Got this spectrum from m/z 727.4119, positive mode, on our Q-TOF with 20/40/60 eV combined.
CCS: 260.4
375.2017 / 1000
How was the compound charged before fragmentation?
[2M+Na]+
Molecular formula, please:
C17H28N4O4
Precursor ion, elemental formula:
C34H56N8NaO8+
